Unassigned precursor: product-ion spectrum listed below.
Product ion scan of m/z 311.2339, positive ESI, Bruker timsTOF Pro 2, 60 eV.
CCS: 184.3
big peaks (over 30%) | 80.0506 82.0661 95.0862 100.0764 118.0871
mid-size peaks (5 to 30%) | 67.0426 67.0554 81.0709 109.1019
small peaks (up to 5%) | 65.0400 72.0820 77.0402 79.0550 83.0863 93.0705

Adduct [M+H]+ -> M = 311.2339 - 1.0073 = 310.2266 Da
Formula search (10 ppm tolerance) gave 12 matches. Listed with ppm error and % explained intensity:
C17H30N2O3 +3.2 ppm, 100%
C15H27FN6 -4.8 ppm, 89%
C11H31N6O2P +6.5 ppm, 42%
m/z 118.0871: C5H12NO2+ (C17H30N2O3); unassigned (C15H27FN6).
With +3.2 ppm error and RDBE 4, C17H30N2O3 fits the fragments better than the alternatives.
Here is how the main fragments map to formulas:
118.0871 C5H12NO2+, loss of C12H19NO
109.1019 C8H13+, loss of C9H18N2O3
100.0764 C5H10NO+, loss of C12H21NO2
95.0862 C7H11+, loss of C10H20N2O3
82.0661 C5H8N+, loss of C12H23NO3
81.0709 C6H9+, loss of C11H22N2O3
80.0506 C5H6N+, loss of C12H25NO3
67.0554 C5H7+, loss of C12H24N2O3
67.0426 C4H5N+, loss of C13H26NO3
Observed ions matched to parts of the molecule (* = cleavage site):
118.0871 *N1CC(O)CC1CO
81.0709 *C1(*)CCCCC1
67.0554 *CCCCC*
The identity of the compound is C1CC2(CCCCC2)CCC1NC(=O)N1CC(O)CC1CO, formula C17H30N2O3.
Caveat: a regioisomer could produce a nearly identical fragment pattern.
